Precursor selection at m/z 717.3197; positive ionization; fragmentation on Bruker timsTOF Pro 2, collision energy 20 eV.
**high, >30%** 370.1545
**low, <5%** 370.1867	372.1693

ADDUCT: [2M+Na]+
NEUTRAL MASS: 347.1645
FORMULA: C18H22FN3O3
